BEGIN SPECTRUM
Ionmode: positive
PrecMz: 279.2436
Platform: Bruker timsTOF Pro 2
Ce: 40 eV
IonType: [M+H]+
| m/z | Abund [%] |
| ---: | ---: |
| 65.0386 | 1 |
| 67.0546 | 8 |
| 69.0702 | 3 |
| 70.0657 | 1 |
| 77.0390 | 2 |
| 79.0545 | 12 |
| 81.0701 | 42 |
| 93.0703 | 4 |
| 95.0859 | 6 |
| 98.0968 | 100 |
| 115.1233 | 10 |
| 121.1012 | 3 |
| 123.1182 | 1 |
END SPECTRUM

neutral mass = 278.2358
precursor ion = C17H31N2O+
formula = C17H30N2O
smiles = CC1CCN(C(=O)CC(C2CCC2)C2CCC2)CC1N
